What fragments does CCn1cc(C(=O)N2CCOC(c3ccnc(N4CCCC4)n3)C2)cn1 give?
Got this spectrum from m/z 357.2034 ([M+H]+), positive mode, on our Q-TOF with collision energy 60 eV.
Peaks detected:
strong (>30%): 95.0242 123.0556
medium (5-30%): 150.0669 108.0557 138.0667 192.1137 166.0976 190.0975
weak (<5%): 122.0716 178.0973
